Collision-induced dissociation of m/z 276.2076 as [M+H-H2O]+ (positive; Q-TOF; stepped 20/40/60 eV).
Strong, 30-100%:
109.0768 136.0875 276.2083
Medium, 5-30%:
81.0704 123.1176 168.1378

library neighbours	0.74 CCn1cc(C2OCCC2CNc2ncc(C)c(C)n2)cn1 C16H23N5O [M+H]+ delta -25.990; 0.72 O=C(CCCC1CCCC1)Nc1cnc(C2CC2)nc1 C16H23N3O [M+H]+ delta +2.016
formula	C16H27N3O2
fragments	168.1378 C10H18NO+; 136.0875 C7H10N3+; 123.1176 C9H15+; 109.0768 C6H9N2+; 81.0704 C6H9+
rdbe	5
smiles	Cc1cc(C)n(CC(=O)NC(C)(CO)C2CCCCC2)n1
